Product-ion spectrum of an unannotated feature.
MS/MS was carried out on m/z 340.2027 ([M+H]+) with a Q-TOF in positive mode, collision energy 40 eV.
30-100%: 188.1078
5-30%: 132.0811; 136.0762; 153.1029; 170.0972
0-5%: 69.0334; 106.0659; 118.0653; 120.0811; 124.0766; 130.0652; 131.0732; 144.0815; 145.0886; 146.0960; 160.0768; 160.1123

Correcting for [M+H]+, the parent compound comes out at 340.2027 - 1.0073 = 339.1954 Da.
Candidates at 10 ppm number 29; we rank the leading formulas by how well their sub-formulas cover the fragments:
C20H25N3O2 +2.2 ppm, 100%
C13H22FN9O +6.7 ppm, 100%
C17H26FN3O3 -1.2 ppm, 87%
C17H29N3O2S -7.7 ppm, 87%
Parsimony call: C20H25N3O2 (+2.2 ppm, RDBE 10) beats C13H22FN9O, which covers the fragments equally but needs more heteroatom kinds.
Can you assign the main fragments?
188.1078 C12H14NO+, loss of C8H12N2O
170.0972 C12H12N+, loss of C8H14N2O2
153.1029 C8H13N2O+, loss of C12H13NO
144.0815 C10H10N+, loss of C10H16N2O2
136.0762 C8H10NO+, loss of C12H16N2O
132.0811 C9H10N+, loss of C11H16N2O2
124.0766 C7H10NO+, loss of C13H16N2O
118.0653 C8H8N+, loss of C12H18N2O2
Hence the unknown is CC(NCc1noc2c1CCCC2)c1cccc(N2CCCC2=O)c1, corresponding to C20H25N3O2.
